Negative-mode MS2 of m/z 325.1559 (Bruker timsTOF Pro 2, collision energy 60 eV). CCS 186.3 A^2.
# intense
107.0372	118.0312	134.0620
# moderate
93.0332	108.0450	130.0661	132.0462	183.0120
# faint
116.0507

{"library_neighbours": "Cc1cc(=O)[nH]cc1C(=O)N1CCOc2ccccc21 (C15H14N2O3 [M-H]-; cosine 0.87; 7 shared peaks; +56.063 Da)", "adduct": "[M-H]-", "formula": "C19H22N2O3", "precursor_ion": "C19H21N2O3-", "smiles": "COc1ccccc1N1CCN(Cc2ccccc2C(=O)O)CC1", "name": "2-{[4-(2-methoxyphenyl)piperazin-1-yl]methyl}benzoic acid"}
